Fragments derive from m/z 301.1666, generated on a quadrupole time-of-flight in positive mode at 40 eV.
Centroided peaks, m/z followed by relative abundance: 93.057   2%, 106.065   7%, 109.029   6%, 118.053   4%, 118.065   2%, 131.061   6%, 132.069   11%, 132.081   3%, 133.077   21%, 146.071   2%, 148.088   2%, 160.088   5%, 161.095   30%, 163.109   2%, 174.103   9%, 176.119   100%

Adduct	[M+H]+
Candidate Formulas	C9H20N10S (0.0 ppm), C16H20N4O2 (+2.3 ppm), C11H20F4N4O (+6.7 ppm), C12H26ClFN2O3 (-7.6 ppm); 25 CHNOPSFCl formulas within 10 ppm
Formula	C16H20N4O2
Rdbe	9
Smiles	C1CCN(C(=O)c2occc2C)C1c1ccc(N(C)C)nn1
